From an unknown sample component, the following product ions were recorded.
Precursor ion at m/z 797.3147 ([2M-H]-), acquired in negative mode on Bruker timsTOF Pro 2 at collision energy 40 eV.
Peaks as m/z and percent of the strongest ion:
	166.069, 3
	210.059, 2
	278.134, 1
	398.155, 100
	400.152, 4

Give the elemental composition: C21H25N3O3S. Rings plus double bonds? 11. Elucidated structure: Cc1nc(C2CCCC2)sc1C(=O)N1CCN(C(=O)c2ccccc2O)CC1.
